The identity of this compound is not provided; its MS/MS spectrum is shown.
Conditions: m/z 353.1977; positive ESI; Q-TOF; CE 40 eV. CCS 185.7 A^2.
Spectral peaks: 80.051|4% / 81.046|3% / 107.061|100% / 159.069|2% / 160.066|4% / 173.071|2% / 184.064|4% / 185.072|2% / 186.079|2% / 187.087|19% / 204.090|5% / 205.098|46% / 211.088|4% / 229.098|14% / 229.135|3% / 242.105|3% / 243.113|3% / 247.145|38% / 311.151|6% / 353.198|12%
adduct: [M+H]+
neutral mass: 352.1899
fragments: 247.145 C14H19N2O2+; 187.087 C11H11N2O+; 107.061 C6H7N2+
formula: C20H24N4O2
rdbe: 11
smiles: CCCOc1cccc2c(N3CCOC(Cn4cccn4)C3)ccnc12
name: 8-propoxy-4-{2-[(1H-pyrazol-1-yl)methyl]morpholin-4-yl}quinoline
